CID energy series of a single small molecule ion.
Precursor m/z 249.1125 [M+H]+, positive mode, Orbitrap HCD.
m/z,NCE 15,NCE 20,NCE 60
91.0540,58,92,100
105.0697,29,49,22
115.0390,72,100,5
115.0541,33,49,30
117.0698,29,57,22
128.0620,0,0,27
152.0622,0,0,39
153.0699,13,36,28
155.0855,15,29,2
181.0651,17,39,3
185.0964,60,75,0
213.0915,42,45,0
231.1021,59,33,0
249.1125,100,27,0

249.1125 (C14H17O4+) is most intense at low collision energy but is overtaken by 91.0540 (C7H7+) at high collision energy.
Formula	C14H16O4
Class	Phenylpropanoids and polyketides / Kavalactones
Smiles	COC1=CC(=O)OC(CCc2ccccc2)C1O
Name	(+)-Dihydrokawain-5-ol
Reported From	Piper methysticum, Piper majusculum, Piper peltatum, Piper longum, among others
